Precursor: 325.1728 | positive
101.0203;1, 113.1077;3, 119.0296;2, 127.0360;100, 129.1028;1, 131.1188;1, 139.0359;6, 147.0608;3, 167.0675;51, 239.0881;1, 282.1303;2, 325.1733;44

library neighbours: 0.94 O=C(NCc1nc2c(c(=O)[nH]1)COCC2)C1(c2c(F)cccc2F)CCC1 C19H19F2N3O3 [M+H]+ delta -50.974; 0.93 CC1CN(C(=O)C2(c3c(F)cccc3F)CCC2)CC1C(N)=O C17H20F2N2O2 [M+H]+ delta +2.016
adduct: [M+H]+
neutral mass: 324.1649
formula: C17H22F2N2O2
fragments: 167.0675 C10H9F2+, 139.0359 C8H5F2+, 127.0360 C7H5F2+, 113.1077 C6H13N2+
rdbe: 7
groups: amide; alcohol; tertiary amine; benzene ring; piperazine; aryl fluoride
smiles: c1(F)cccc(F)c1C1(C(=O)N2CCN(CCO)CC2)CCC1
instrument: Bruker timsTOF Pro 2
collision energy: stepped 20/40/60 eV
ccs: 174.0
